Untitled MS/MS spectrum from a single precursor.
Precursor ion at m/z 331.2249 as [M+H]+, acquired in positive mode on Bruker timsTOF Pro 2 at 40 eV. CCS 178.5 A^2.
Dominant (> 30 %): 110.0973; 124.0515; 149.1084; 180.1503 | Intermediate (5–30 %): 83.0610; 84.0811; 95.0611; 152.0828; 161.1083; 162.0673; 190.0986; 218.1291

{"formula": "C17H26N6O", "smiles": "CCOc1cncc(NCC2CCCN(C)C2c2ccnn2C)n1"}
